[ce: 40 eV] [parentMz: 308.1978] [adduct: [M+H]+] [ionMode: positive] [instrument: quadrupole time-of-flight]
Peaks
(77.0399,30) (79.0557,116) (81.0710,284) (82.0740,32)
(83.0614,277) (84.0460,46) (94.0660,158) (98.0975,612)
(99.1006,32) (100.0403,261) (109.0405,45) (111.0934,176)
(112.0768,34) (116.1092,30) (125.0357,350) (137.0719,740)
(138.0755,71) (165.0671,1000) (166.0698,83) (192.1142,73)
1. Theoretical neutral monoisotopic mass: 307.1896
2. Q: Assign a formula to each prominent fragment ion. 165.0671 C8H9N2O2+; 137.0719 C7H9N2O+; 125.0357 C5H5N2O2+; 111.0934 C6H11N2+; 100.0403 C4H6NO2+; 98.0975 C6H12N+; 83.0614 C4H7N2+; 81.0710 C6H9+
3. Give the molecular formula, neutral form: C16H25N3O3
4. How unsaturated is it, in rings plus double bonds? 6
5. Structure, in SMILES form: O=C(CCc1nc(C2CCCC2)no1)NC1CCCCC1O
